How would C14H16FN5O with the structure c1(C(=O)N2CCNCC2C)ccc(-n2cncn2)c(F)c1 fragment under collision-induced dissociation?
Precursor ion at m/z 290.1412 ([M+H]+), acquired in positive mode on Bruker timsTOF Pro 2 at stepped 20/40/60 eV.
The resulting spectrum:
108.0254:53 135.0361:4 136.0209:13 163.0321:38 190.0422:100 233.0841:13 247.1000:3 273.1161:8 290.1422:41
